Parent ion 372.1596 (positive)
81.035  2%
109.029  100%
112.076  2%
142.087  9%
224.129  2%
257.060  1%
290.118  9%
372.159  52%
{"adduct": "[M+H]+", "candidate_formulas": "C24H21NO3 (+0.5 ppm), C16H25N3O5S (+2.2 ppm), C14H27F2N3O2S2 (+2.8 ppm), C11H26ClN7O3S (+4.5 ppm), C12H18F5N7O (+8.1 ppm); 73 CHNOPSFCl formulas within 10 ppm", "formula": "C16H25N3O5S", "fragments": "290.118 C11H20N3O4S+, 109.029 C6H5O2+", "rdbe": "6", "smiles": "Cc1ccoc1C(=O)N1CCN(S(=O)(=O)N2CC(C)OC(C)C2)CC1", "instrument": "Bruker timsTOF Pro 2", "collision_energy": "stepped 20/40/60 eV", "ccs": "184.5"}
